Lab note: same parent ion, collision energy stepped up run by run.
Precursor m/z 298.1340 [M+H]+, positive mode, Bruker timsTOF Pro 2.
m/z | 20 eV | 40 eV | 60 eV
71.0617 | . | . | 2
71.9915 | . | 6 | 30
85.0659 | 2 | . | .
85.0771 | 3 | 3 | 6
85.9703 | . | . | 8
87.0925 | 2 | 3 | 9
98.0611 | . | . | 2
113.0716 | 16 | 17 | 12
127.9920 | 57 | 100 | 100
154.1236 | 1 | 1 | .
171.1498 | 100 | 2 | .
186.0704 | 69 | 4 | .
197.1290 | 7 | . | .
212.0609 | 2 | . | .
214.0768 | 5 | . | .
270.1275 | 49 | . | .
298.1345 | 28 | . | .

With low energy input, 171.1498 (C9H19N2O+) is the prominent product ion; with high energy input, 127.9920 (C3H2N3OS+) is.
Q: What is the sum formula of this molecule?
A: C12H19N5O2S
Q: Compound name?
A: 4-(2,2-dimethylpropanoyl)-N-(1,2,3-thiadiazol-5-yl)piperazine-1-carboxamide
Q: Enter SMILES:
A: CC(C)(C)C(=O)N1CCN(C(=O)Nc2cnns2)CC1
